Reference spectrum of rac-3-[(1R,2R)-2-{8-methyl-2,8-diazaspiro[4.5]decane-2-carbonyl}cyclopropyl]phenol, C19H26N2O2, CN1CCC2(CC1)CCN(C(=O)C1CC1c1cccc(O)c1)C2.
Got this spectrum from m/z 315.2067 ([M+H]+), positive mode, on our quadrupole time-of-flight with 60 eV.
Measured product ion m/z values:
| m/z | rel_int |
| --- | --- |
| 105.0707 | 1.00 |
| 133.0656 | 0.56 |
| 115.0551 | 0.50 |
| 79.0546 | 0.30 |
| 103.0550 | 0.27 |
| 77.0388 | 0.22 |
| 143.0501 | 0.21 |
| 110.0972 | 0.11 |
| 96.0816 | 0.11 |
| 124.1129 | 0.08 |
| 131.0498 | 0.08 |
| 112.1134 | 0.08 |
| 138.1284 | 0.07 |
| 82.0653 | 0.07 |
| 155.1547 | 0.06 |
| 107.0501 | 0.06 |
| 95.0862 | 0.05 |
| 108.0818 | 0.04 |
| 91.0549 | 0.04 |
| 94.0650 | 0.03 |
